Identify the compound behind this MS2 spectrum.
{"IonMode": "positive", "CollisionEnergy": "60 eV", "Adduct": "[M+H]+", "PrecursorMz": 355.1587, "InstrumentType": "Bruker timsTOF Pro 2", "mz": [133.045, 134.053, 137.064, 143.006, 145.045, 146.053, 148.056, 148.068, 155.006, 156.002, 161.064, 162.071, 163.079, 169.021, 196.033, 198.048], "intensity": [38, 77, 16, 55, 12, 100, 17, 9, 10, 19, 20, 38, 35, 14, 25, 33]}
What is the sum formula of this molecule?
C18H24ClFN2O2
Structure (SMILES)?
CC(C)N1CCC(NC(C(=O)O)C2CC2)C1c1ccc(Cl)c(F)c1
